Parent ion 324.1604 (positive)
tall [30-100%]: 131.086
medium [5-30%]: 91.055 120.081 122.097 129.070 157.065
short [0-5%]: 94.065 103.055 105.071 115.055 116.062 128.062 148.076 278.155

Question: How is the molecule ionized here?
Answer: [M+H]+
Question: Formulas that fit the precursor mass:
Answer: C20H21NO3 (+3.0 ppm), C12H25N3O5S (+5.0 ppm), C15H21F4NO2 (+7.1 ppm); 32 CHNOPSFCl formulas within 10 ppm
Question: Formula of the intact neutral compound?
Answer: C20H21NO3
Question: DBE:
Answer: 11
Question: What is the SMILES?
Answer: CC(C(=O)O)c1cccc(NC(=O)Cc2ccc3c(c2)CCC3)c1
Question: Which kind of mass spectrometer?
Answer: Bruker timsTOF Pro 2
Question: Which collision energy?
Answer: 40 eV
Question: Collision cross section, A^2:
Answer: 183.3
